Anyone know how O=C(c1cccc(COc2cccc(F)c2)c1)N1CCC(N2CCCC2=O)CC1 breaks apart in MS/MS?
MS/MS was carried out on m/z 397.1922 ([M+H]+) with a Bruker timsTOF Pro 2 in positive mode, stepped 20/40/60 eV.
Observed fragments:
Product m/z,intensity,annotation
229.0669,100,C14H10FO2+
397.1926,78,C23H26FN2O3+
118.0418,58,C8H6O+
200.1079,43,
90.0467,35,C7H6+
119.0493,24,C8H7O+
151.1238,9,
89.0389,9,C7H5+
285.1608,5,
CCS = 190.5
